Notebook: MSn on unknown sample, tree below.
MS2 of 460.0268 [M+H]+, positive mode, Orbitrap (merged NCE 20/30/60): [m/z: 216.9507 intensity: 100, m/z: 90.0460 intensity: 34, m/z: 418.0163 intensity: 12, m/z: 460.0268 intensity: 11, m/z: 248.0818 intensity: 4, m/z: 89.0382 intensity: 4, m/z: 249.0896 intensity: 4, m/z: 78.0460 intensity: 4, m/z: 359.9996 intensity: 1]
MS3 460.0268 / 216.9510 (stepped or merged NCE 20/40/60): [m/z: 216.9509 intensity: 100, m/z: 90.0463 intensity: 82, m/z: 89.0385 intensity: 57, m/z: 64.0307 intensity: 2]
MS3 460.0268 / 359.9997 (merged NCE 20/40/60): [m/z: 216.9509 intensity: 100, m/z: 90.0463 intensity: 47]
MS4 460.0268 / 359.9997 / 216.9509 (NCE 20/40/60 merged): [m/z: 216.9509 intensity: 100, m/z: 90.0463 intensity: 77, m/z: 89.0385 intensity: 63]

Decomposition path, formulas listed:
C18H15IN5O2+, minus C11H9N5O2 gives C7H6I+
Predicted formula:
C18H14IN5O2
Resolved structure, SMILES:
CC(=O)Nc1nonc1-c1nc2ccccc2n1Cc1cccc(I)c1
